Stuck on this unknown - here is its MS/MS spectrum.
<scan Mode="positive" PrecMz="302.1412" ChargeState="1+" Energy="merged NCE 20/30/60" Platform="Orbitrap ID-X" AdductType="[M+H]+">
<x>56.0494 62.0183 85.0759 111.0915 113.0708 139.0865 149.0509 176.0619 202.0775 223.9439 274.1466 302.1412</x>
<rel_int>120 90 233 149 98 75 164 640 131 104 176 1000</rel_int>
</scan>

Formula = C15H16FN5O
Smiles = O=C1CN(C2CN(c3ncnc4ccc(F)cc34)C2)CCN1
